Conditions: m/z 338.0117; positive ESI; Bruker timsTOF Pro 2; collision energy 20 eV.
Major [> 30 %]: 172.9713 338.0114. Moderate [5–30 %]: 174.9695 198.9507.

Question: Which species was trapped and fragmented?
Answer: [M+H]+
Question: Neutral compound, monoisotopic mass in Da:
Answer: 337.0038
Question: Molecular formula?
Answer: C11H11BrF3N3O
Question: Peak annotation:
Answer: 198.9507 C6H4BrN2O+; 172.9713 C5H6BrN2+
Question: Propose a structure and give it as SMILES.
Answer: O=C(Nc1ccncc1Br)NC1(C(F)(F)F)CCC1
